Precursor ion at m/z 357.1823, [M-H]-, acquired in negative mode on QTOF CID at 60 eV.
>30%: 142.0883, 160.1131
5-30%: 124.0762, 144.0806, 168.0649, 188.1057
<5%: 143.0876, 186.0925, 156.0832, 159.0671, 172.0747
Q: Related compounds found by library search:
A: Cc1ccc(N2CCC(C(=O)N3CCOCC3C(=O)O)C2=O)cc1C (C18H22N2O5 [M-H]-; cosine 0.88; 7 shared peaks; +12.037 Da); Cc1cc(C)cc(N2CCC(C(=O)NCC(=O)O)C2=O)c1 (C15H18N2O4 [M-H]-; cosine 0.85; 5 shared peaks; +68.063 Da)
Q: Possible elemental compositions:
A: C20H26N2O4 (+0.9 ppm), C20H29ClF2O (+5.8 ppm), C14H31ClN2O6 (+7.0 ppm), C15H32F2N2OS2 (-7.9 ppm), C20H27ClN4 (-8.0 ppm); 53 CHNOPSFCl formulas within 10 ppm
Q: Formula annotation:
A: C20H26N2O4
Q: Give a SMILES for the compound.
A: Cc1ccc(N2CCC(C(=O)NC3CCC(C(=O)O)CC3)C2=O)cc1C
